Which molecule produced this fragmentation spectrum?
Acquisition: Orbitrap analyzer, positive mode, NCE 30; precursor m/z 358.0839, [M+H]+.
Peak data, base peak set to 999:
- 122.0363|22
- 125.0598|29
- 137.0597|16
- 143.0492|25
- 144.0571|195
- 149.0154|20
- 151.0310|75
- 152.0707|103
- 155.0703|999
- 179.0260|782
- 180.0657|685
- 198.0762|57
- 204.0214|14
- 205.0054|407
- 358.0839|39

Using [M+H]+, the arithmetic 358.0839 - 1.0073 gives 357.0766 Da for M.
Elemental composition C19H16ClNO4 (-0.5 ppm, RDBE 12), picked from 57 formulas within 5 ppm.
Annotated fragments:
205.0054 C11H6ClO2+, loss of C8H11NO2
180.0657 C9H10NO3+, loss of C10H7ClO
179.0260 C10H8ClO+, loss of C9H9NO3
152.0707 C8H10NO2+, loss of C11H7ClO2
151.0310 C9H8Cl+, loss of C10H9NO4
Pieces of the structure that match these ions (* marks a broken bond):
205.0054 *C(=O)c1ccc(-c2ccc(Cl)cc2)o1
180.0657 *C(=O)Nc1cc(OC)cc(OC)c1
179.0260 *c1ccc(-c2ccc(Cl)cc2)o1
152.0707 *Nc1cc(OC)cc(OC)c1
Pretty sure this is COc1cc(NC(=O)c2ccc(-c3ccc(Cl)cc3)o2)cc(OC)c1 - formula checks out as C19H16ClNO4.
